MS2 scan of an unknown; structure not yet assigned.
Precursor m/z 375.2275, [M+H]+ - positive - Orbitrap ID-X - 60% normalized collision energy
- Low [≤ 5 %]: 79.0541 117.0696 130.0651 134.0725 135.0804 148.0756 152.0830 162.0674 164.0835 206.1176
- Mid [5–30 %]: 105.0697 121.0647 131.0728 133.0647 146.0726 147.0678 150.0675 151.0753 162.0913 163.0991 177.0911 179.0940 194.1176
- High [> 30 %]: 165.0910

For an [M+H]+ ion, the uncharged species has mass 375.2275 - 1.0073 = 374.2202 Da.
Mass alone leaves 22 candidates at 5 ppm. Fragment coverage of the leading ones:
C21H30N2O4 -0.9 ppm, 100%
C15H31N6O3P +1.9 ppm, 99%
C14H30N8O2S -2.7 ppm, 99%
C14H27FN8O3 +3.2 ppm, 99%
Formula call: C21H30N2O4 | -0.9 ppm | RDBE 8
Which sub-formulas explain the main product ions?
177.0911 C11H13O2+, loss of C10H18N2O2
165.0910 C10H13O2+, loss of C11H18N2O2
162.0913 C10H12NO+, loss of C11H19NO3
150.0675 C9H10O2+, loss of C12H21N2O2
147.0678 C9H9NO+, loss of C12H22NO3
146.0726 C10H10O+, loss of C11H21N2O3
105.0697 C8H9+, loss of C13H22N2O4
We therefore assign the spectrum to COc1cc(CCN)c(Cc2cc(OC)c(OC)cc2CCN)cc1OC, a compound of formula C21H30N2O4.
